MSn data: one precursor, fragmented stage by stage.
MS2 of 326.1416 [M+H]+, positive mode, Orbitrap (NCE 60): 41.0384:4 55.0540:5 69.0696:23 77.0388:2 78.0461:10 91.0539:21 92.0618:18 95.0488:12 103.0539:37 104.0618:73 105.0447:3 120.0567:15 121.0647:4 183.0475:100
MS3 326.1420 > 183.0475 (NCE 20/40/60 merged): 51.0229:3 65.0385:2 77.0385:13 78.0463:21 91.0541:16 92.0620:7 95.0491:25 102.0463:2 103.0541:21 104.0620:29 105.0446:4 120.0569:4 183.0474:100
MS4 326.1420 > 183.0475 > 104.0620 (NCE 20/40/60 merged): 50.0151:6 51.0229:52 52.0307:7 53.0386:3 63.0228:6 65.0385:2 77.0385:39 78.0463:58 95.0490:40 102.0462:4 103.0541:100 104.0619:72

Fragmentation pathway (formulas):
C16H24NO4S+ -(C7H13NO2)-> C9H11O2S+ -(CH3O2S)-> C8H8+
1. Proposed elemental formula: C16H23NO4S
2. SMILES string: Cc1ccc(CNC(=O)C2(C(C)C)COC2)cc1S(C)(=O)=O
